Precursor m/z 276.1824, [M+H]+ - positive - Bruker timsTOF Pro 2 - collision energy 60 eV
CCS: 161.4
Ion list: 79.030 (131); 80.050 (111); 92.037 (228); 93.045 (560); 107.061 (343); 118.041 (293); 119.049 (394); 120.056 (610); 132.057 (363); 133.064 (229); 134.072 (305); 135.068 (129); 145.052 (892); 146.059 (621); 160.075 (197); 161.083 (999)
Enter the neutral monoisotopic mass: 275.1746. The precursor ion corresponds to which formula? C14H22N5O+. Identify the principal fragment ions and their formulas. 161.083 C8H9N4+, 145.052 C7H5N4+, 132.057 C7H6N3+, 120.056 C6H6N3+, 93.045 C5H5N2+. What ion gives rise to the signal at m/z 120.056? C6H6N3+. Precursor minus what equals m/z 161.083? C6H13NO. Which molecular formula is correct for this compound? C14H21N5O. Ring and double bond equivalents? 7. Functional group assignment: tertiary amine, nitrile, morpholine. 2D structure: N(C)(CCN1CCOC(C)(C)C1)c1nccnc1C#N.
